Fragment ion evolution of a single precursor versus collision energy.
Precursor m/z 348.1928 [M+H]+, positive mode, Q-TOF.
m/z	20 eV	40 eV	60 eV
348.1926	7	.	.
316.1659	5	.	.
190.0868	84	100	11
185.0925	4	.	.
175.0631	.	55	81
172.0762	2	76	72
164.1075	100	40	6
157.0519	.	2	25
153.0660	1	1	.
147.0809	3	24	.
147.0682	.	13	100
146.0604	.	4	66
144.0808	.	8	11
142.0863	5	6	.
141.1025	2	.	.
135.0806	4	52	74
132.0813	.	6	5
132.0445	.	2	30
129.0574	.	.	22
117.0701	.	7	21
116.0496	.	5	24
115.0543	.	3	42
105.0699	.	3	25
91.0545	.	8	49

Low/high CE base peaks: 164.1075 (C10H14NO+) / 147.0682 (C9H9NO+).
fragments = 190.0868 C11H12NO2+; 175.0631 C10H9NO2+; 172.0762 C11H10NO+; 164.1075 C10H14NO+; 157.0519 C10H7NO+; 147.0809 C10H11O+; 147.0682 C9H9NO+; 146.0604 C9H8NO+
formula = C18H25N3O4
smiles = COC(=O)N1CCC(NC(=O)N2CCc3ccc(OC)cc3C2)CC1
